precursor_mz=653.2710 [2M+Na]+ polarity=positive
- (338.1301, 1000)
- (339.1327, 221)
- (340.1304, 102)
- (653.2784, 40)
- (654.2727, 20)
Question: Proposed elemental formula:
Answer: C17H21N3OS
Question: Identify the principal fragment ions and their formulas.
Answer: 338.1301 C17H21N3NaOS+
Question: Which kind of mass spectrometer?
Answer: Bruker timsTOF Pro 2
Question: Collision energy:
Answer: 20 eV
Question: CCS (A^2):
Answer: 251.2
